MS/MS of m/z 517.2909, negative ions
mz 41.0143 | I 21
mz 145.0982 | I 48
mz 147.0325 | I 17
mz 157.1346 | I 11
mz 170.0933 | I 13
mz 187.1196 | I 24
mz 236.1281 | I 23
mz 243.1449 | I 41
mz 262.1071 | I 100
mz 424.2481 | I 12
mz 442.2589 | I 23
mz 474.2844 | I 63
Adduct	[M-H]-
Formula	C28H42N2O7
Groups	lactam; phenol; alcohol; methoxy; carbamate; benzene ring
Smiles	COC1CCC=C(C)C(=O)Nc2cc(O)cc(c2)CC(C)CC(OC)C(O)C(C)C=C(C)C1OC(N)=O
Instrument	Orbitrap ID-X, MSn scans merged into one pseudo-MS2
Collision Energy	NCE 20/30/40/60 merged
